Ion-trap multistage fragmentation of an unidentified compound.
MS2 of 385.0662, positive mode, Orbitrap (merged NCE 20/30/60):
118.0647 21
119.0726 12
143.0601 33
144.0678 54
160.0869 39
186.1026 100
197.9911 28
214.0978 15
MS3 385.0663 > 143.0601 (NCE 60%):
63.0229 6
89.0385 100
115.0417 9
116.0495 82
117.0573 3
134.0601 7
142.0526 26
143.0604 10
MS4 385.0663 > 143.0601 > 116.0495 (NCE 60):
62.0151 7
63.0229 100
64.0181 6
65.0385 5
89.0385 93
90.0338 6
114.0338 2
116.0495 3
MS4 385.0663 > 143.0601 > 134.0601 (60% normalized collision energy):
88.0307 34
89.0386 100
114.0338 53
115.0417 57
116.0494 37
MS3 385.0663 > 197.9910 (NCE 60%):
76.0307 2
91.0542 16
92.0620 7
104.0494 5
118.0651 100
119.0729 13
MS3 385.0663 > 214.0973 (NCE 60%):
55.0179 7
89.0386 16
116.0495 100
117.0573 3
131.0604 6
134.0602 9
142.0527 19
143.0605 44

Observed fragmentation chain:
C18H18BrN4O+ -(C9H11BrN2O)-> C9H7N2+ -(CHN)-> C8H6N+
C18H18BrN4O+ -(C10H9N3O)-> C8H9BrN+
C18H18BrN4O+ -(C6H6BrN)-> C12H12N3O+
Q: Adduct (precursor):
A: [M+H]+
Q: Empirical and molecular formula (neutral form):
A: C18H17BrN4O
Q: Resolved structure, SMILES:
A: CC(Nc1ccc(Br)cc1)C(=O)NN=Cc1c[nH]c2ccccc12
